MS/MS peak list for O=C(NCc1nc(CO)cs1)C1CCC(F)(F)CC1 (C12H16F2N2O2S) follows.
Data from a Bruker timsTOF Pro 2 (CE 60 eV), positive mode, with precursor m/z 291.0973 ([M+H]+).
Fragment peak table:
70.995;0.07
77.039;0.39 [C6H5+]
79.055;0.80 [C6H7+]
85.011;0.02
85.970;0.09
86.990;0.06
97.044;0.03 [C6H6F+]
98.006;0.17 [C4H4NS+]
99.061;1.00 [C6H8F+]
119.068;0.04 [C6H9F2+]
128.016;0.10 [C5H6NOS+]
Collision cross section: 166.2
